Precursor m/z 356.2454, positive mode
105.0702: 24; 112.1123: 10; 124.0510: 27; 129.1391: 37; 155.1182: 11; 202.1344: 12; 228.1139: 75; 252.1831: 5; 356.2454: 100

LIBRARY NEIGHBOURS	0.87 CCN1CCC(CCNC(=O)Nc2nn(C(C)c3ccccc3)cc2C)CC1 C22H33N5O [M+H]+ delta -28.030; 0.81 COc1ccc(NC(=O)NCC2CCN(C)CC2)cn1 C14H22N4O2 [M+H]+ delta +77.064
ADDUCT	[M+H]+
FORMULA	C20H29N5O
PRECURSOR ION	C20H30N5O+
RDBE	9
SMILES	Cc1cn(C(C)c2ccccc2)nc1NC(=O)NCC1CCN(C)CC1
NAME	3-[4-methyl-1-(1-phenylethyl)-1H-pyrazol-3-yl]-1-[(1-methylpiperidin-4-yl)methyl]urea
INSTRUMENT	Bruker timsTOF Pro 2
COLLISION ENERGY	20 eV
CCS	192.4
